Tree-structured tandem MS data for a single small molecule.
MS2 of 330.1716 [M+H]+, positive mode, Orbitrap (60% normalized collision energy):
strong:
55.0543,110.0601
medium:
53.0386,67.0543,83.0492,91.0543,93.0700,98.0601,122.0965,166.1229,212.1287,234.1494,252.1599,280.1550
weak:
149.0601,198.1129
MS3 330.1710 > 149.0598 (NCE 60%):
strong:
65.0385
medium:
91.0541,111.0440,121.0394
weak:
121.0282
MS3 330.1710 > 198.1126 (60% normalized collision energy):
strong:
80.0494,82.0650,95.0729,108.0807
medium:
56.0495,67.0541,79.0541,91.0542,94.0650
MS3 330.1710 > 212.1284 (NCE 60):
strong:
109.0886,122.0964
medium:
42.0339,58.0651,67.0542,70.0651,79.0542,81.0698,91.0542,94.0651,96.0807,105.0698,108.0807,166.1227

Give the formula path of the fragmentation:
C16H25FNO5+ -(C7H16FNO3)-> C9H9O2+
C16H25FNO5+ -(C6H9FO2)-> C10H16NO3+
C16H25FNO5+ -(C5H7FO2)-> C11H18NO3+
FORMULA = C16H24FNO5
SMILES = O=C(O)C1CCC(C2CCN(C(=O)C3(F)CCOCC3)CC2)O1
